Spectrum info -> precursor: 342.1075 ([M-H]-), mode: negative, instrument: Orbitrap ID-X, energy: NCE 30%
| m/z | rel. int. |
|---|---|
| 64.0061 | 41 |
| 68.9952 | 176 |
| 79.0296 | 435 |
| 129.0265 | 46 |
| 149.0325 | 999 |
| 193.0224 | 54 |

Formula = C15H16F3N3O3
Smiles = COc1ccc(CNC(=O)c2cc(C(F)(F)F)nn2C)c(OC)c1
